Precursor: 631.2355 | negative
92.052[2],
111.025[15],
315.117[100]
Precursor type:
[2M-H]-
Formula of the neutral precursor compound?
C17H17FN2O3
What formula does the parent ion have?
C34H33F2N4O6-
Ring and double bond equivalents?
10
Annotation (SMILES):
CC(C)NC(=O)c1ccc(NC(=O)c2ccc(O)cc2F)cc1
MS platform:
Bruker timsTOF Pro 2
Energy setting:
stepped 20/40/60 eV
Collision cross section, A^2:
277.3
